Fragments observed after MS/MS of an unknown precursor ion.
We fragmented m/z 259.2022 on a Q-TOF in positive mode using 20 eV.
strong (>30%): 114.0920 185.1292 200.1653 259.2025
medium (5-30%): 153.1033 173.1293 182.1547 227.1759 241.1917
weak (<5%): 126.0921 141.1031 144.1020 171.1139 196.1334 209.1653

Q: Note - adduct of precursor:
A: [M+H]+
Q: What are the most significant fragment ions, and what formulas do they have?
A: 200.1653 C11H22NO2+, 185.1292 C9H17N2O2+, 114.0920 C6H12NO+
Q: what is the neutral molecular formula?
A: C13H26N2O3
Q: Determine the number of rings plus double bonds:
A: 2
Q: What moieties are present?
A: amide; alcohol; methoxy; tertiary amine; pyrrolidine
Q: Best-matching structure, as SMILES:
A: CNC(=O)C1(COC)CCCN1CCC(C)(C)O
